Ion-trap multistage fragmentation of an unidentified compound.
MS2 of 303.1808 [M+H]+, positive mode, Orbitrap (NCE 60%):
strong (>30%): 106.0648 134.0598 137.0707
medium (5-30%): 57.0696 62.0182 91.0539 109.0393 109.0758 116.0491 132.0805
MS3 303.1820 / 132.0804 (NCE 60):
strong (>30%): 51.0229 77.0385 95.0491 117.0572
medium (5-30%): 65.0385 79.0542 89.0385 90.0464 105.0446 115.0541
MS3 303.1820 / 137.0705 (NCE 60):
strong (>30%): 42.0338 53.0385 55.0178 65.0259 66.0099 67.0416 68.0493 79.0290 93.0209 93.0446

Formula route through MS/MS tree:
C16H23N4O2+, minus C7H13N3O2 gives C9H10N+
C16H23N4O2+, minus C9H14N2O gives C7H9N2O+
So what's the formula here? C16H22N4O2
Which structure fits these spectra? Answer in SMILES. N(C)c1ccccc1C(=O)N1CCC(N2CCNC2=O)CC1
